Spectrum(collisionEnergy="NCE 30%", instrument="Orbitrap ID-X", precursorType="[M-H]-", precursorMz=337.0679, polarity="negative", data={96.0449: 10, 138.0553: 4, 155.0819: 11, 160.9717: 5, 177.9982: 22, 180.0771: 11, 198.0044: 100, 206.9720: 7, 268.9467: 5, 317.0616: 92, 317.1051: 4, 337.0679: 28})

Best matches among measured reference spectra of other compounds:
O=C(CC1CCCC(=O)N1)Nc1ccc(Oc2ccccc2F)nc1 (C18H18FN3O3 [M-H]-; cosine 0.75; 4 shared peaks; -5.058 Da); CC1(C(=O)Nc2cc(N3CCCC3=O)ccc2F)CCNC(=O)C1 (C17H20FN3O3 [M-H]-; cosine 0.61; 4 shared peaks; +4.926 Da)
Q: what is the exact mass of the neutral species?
338.0757
So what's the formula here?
C12H14ClF3N4O2
Assign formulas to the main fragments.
317.0616 C12H12ClF2N4O2-, 198.0044 C5H4ClF3N3-, 177.9982 C5H3ClF2N3-, 155.0819 C7H11N2O2-, 96.0449 C5H6NO-
What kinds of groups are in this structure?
amide; lactam; pyrazole; trifluoromethyl; aryl chloride
Annotation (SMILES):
C1CCC(CC(=O)Nc2nn(CC(F)(F)F)cc2Cl)NC1=O
